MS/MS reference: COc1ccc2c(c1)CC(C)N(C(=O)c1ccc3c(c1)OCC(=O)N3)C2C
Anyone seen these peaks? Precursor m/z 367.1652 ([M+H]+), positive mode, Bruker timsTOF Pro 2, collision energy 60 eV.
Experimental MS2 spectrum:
176.036:100[C9H6NO3+] 148.041:87[C8H6NO2+] 106.030:34[C6H4NO+] 92.050:25[C6H6N+] 120.046:18[C7H6NO+] 78.035:8[C5H4N+] 121.066:8[C8H9O+]
Collision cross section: 192.4
